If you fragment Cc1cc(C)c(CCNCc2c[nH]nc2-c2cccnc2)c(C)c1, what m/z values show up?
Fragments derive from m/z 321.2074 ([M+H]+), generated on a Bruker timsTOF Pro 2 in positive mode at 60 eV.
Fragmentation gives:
DOMINANT	117.058 131.062 130.066 158.071 [C9H8N3+]
INTERMEDIATE	119.086 [C9H11+] 91.055 [C7H7+] 77.039 [C6H5+] 103.054 [C8H7+] 105.070 [C8H9+] 117.070 [C9H9+] 147.117 [C11H15+] 104.052 90.047 115.055 [C9H7+] 145.101 [C11H13+] 132.094 [C10H12+] 132.081 160.087 [C9H10N3+] 141.045 [C9H5N2+]
